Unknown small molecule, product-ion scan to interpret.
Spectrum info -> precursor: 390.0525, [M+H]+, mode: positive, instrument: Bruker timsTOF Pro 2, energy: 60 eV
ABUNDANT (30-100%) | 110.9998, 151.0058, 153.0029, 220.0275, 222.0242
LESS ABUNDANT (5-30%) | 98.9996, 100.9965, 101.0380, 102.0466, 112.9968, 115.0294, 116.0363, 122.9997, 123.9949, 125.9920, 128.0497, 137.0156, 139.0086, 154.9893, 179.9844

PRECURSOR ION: C17H14Cl2N5O2+
FORMULA: C17H13Cl2N5O2
RDBE: 13
SMILES: Cc1nn(-c2cccc(Cl)c2)nc1C(=O)Nc1ccc(C(N)=O)c(Cl)c1
